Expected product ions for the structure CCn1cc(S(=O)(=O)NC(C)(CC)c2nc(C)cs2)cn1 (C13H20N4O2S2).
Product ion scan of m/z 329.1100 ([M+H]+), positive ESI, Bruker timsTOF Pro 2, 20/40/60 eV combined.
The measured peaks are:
- MAJOR (>30%): 154.0695
- MODERATE (5-30%): 112.0227, 173.0530, 182.9544, 268.9962, 273.0890, 299.1032
- MINOR (<5%): 161.1549, 172.0583, 226.1395
